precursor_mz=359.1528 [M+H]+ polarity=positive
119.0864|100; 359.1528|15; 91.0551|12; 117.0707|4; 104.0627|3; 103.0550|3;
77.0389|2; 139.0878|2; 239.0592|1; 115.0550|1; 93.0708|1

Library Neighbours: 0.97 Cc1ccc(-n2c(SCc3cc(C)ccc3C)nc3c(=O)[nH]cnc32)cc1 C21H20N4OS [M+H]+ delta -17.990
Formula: C20H23ClN2O2
Diagnostic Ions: 91.0551 = benzyl/tropylium, 77.0389 = phenyl
Groups: amide, tertiary amine, benzene ring, pyrrolidine, furan, aryl chloride
Smiles: C12CN(Cc3c(C)cccc3C)CC1CN(C(=O)c1ccc(Cl)o1)C2
Instrument: Bruker timsTOF Pro 2
Collision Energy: 20/40/60 eV combined
Ccs: 186.8
